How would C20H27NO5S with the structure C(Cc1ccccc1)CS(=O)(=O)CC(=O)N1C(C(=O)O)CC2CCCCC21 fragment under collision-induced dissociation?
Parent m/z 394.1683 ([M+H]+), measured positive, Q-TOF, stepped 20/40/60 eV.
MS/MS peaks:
5–30 %	394.169, 107.086, 79.055, 81.070, 91.055, 135.081
> 30 %	348.164, 124.113
CCS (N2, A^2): 188.7
